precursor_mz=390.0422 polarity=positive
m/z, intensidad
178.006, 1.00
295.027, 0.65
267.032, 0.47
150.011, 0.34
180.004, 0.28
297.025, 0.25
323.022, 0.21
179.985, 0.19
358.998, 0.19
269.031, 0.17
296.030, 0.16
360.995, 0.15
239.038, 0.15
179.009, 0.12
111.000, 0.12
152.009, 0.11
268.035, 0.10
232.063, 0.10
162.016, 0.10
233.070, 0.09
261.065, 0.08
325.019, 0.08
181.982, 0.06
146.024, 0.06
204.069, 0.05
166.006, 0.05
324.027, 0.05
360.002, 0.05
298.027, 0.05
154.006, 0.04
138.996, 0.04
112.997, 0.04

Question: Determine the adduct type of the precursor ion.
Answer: [M+H]+
Question: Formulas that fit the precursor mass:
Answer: C18H13Cl2N3O3 (+3.9 ppm), C21H9ClFN3O2 (-4.6 ppm), C8H16ClF4N5O2S2 (-5.4 ppm); 194 CHNOPSFCl formulas within 10 ppm
Question: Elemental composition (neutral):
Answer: C18H13Cl2N3O3
Question: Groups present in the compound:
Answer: amide, benzene ring, aryl chloride
Question: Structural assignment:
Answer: c1cc(Cl)c(NC(=O)c2cc(-c3cccc(Cl)c3)no2)cc1C(=O)NC
Question: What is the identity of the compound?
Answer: N-[2-chloro-5-(methylcarbamoyl)phenyl]-3-(3-chlorophenyl)-1,2-oxazole-5-carboxamide
Question: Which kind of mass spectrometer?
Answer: Bruker timsTOF Pro 2
Question: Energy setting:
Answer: 40 eV
Question: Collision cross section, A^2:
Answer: 202.0
